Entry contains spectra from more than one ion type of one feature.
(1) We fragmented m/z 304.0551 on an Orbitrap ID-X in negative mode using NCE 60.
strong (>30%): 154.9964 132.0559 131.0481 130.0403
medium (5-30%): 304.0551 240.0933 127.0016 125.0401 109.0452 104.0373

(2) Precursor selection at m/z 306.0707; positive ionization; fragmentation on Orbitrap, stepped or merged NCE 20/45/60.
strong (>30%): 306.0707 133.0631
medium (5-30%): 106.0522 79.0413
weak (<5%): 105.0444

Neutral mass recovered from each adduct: 305.0624 from 304.0551 as [M-H]-, 305.0634 from 306.0707 as [M+H]+.
{"formula": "C14H12FN3O2S", "fragments": "from the [M-H]- precursor, 132.0559 C7H6N3-; 131.0481 C7H5N3-; 130.0403 C7H4N3-; 127.0016 C6H4FS-; 109.0452 C7H6F-", "smiles": "Cc1cc(F)ccc1S(=O)(=O)Nc1ccn2nccc2c1"}
